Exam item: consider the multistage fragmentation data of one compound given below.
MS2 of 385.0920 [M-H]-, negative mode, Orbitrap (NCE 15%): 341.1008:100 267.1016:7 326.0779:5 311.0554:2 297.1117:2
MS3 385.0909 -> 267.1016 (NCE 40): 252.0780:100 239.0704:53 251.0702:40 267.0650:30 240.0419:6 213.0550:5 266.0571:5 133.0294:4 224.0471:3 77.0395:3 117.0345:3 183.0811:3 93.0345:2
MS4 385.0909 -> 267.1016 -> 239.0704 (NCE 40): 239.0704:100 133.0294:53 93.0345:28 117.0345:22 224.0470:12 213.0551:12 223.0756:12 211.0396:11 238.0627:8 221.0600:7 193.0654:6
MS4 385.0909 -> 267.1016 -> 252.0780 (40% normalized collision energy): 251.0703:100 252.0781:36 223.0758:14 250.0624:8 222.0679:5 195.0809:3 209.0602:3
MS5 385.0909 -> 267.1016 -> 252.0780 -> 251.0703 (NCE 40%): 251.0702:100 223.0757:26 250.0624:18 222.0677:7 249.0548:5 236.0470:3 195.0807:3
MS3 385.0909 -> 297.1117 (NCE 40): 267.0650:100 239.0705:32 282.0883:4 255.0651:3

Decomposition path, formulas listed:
C20H17O8- -(C3H2O5)-> C17H15O3- -(C2H4)-> C15H11O3-
C20H17O8- -(C3H2O5)-> C17H15O3- -(CH3)-> C16H12O3- -(H)-> C16H11O3-
C20H17O8- -(C2O4)-> C18H17O4-
1. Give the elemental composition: C20H18O8
2. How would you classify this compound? Benzenoids > Benzene and substituted derivatives > Biphenyls and derivatives
3. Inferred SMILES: COc1c(C2=CC(=O)CC(OC)C(=O)O2)cc(O)c(-c2ccc(O)cc2)c1O
